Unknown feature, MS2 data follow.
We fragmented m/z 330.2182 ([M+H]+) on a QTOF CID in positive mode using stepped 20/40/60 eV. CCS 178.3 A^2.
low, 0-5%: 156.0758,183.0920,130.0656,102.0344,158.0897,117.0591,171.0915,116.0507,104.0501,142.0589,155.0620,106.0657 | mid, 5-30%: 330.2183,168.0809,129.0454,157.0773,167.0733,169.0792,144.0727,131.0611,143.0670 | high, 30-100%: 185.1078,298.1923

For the [M+H]+ case the neutral comes to 330.2182 - 1.0073 = 329.2109 Da.
Note: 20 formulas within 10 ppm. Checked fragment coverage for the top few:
C19H27N3O2 +1.8 ppm, 89%
C17H32NO3P -3.2 ppm, 77%
C18H32ClNO2 -3.7 ppm, 76%
C15H23N9 +10.0 ppm, 74%
Selected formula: C19H27N3O2 (error +1.8 ppm, RDBE 8).
Assigned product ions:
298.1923 C18H24N3O+, loss of methanol (CH4O)
185.1078 C12H13N2+, loss of C7H15NO2
168.0809 C12H10N+, loss of C7H18N2O2
167.0733 C12H9N+, loss of C7H19N2O2
157.0773 C10H9N2+, loss of C9H19NO2
131.0611 C8H7N2+, loss of C11H21NO2
129.0454 C8H5N2+, loss of C11H23NO2
Taken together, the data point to 2-(3-{[(4-methoxyoxan-4-yl)methyl]amino}piperidin-1-yl)benzonitrile (C19H27N3O2; COC1(CNC2CCCN(c3ccccc3C#N)C2)CCOCC1).
